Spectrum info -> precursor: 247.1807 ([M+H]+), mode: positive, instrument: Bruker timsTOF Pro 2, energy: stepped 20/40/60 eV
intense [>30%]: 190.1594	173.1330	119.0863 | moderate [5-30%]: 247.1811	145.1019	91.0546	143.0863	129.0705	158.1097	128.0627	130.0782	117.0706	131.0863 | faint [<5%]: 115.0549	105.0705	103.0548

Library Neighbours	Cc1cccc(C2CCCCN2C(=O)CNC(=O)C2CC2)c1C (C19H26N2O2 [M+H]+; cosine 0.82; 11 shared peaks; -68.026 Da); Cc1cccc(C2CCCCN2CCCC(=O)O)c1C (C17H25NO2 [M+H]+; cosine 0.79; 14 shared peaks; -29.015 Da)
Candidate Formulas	C15H22N2O (+0.9 ppm), C12H23FN2O2 (-3.8 ppm), C14H27ClO (-6.6 ppm), C8H19FN8 (+7.1 ppm); 5 CHNOPSFCl formulas within 10 ppm
Formula	C15H22N2O
Fragments	190.1594 C13H20N+; 173.1330 C13H17+; 158.1097 C12H14+; 145.1019 C11H13+; 143.0863 C11H11+; 129.0705 C10H9+; 119.0863 C9H11+; 91.0546 C7H7+
Diagnostic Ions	91.0546 = benzyl/tropylium
Rdbe	6
Smiles	Cc1cccc(C2CCCCN2C(=O)CN)c1C
